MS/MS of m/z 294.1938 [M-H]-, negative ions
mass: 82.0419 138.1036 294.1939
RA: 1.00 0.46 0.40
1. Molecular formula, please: C14H25N5O2
2. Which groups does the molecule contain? secondary amine; urea; pyrazole
3. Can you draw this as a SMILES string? CC(C)(C)n1nccc1NC(=O)NCC1CNCCCO1
4. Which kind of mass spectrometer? Bruker timsTOF Pro 2
5. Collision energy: 20/40/60 eV combined
6. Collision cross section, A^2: 177.2
